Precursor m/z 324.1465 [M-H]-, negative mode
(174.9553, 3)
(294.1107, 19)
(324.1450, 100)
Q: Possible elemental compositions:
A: C17H19N5O2 (-0.3 ppm), C17H27NOS2 (+1.1 ppm), C16H23NO6 (+3.8 ppm), C14H20FN5O3 (-3.8 ppm), C14H25F2NO3S (+4.5 ppm); 15 CHNOPSFCl formulas within 5 ppm
Q: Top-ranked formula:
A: C17H19N5O2
Q: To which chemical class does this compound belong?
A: Isoquinoline quinones
Q: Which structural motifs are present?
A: ketone, primary amine, aniline nitrogen, benzene ring, pyridine
Q: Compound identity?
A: Pixantrone
Q: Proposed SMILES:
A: C1(=O)c2ccncc2C(=O)c2c(NCCN)ccc(NCCN)c21
Q: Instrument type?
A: Orbitrap ID-X
Q: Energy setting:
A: 20% (normalized)
